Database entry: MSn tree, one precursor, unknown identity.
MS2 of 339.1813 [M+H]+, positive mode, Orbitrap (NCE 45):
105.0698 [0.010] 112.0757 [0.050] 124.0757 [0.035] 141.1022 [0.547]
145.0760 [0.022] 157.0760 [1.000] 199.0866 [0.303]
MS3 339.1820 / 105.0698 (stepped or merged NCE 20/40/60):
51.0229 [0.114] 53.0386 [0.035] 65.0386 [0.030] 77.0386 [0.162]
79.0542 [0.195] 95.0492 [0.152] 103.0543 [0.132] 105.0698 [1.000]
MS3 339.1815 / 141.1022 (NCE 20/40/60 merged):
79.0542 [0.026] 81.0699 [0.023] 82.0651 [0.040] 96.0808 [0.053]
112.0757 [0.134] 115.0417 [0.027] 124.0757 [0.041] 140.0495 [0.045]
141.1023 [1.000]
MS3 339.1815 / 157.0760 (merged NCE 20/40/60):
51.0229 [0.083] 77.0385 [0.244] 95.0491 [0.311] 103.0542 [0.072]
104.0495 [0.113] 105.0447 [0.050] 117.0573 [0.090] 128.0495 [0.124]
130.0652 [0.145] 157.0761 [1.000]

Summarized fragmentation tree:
C19H23N4O2+, minus C12H10N2O gives C7H13N2O+
C19H23N4O2+, minus C9H14N2O2 gives C10H9N2+
1. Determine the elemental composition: C19H22N4O2
2. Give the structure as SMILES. O=C1CC2(CCN(C(=O)CCc3cnn(-c4ccccc4)c3)C2)CN1
